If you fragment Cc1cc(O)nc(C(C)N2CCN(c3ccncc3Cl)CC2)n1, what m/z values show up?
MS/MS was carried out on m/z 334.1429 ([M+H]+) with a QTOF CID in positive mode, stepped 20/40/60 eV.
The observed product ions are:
84.045 24
84.082 50
111.056 59
111.996 24
139.007 74
155.038 70
167.038 126
195.057 100
224.096 999
334.143 487
CCS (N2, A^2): 180.8
